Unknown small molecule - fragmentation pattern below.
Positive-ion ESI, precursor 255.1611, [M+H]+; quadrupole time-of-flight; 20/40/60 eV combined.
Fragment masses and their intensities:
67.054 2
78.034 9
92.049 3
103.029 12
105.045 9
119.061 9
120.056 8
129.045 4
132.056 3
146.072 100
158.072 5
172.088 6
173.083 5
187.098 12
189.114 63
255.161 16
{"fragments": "189.114 C10H13N4+; 187.098 C10H11N4+; 146.072 C8H8N3+", "formula": "C15H18N4", "smiles": "C#CC(C)(C)N1CCN(c2ncccc2C#N)CC1"}
